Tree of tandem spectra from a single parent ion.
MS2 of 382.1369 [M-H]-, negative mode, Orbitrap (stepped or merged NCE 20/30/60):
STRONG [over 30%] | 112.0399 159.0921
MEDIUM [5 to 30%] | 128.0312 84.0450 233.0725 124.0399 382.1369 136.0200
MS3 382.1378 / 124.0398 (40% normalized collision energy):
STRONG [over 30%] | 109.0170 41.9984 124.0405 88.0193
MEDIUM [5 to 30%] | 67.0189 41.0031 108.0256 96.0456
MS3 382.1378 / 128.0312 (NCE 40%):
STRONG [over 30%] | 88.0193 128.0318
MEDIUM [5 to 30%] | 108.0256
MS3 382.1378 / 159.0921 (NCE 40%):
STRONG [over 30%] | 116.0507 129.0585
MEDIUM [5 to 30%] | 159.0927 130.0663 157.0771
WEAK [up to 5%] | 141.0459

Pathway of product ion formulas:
C21H18F2N3O2-, minus C15H12F2N2 gives C6H6NO2-
C21H18F2N3O2-, minus C15H14N2O2 gives C6H4F2N-
C21H18F2N3O2-, minus C11H7F2NO2 gives C10H11N2-
{"formula": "C21H19F2N3O2", "smiles": "CN(Cc1cc2ccccc2[nH]1)C(=O)C1CC(=O)N(c2c(F)cccc2F)C1"}
